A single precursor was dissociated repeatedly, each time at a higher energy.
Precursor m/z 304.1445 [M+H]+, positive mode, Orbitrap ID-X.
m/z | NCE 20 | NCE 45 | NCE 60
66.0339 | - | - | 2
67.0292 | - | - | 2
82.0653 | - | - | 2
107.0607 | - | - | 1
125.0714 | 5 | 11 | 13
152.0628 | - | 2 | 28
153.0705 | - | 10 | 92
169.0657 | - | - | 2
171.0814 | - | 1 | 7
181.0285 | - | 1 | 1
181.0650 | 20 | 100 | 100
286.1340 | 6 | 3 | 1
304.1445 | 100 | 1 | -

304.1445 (C19H18N3O+) is most intense at low collision energy but is overtaken by 181.0650 (C13H9O+) at high collision energy.
Fragments: 181.0650 C13H9O+; 153.0705 C12H9+; 152.0628 C12H8+
Formula: C19H17N3O
Smiles: c1cc(C(=O)Nc2nc(C)cc(C)n2)ccc1-c1ccccc1
